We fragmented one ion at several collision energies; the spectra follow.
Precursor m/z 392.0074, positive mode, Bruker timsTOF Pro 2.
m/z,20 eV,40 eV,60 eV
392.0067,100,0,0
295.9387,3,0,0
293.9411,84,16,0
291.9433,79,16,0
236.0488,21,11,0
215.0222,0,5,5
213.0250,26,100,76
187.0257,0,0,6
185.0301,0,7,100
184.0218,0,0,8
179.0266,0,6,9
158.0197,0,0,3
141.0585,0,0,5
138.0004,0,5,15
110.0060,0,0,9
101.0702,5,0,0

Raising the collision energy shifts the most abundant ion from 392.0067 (C16H15BrN3O2S+) to 185.0301 (C11H7NS+).
Q: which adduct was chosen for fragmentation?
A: [M+H]+
Q: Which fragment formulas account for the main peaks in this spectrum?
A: 291.9433 C12H7BrNOS+; 236.0488 C10H10N3O2S+; 185.0301 C11H7NS+; 138.0004 C6H4NOS+
Q: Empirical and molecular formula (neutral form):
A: C16H14BrN3O2S
Q: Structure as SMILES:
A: O=C1CN(C(=O)c2cccnc2Sc2ccc(Br)cc2)CCN1
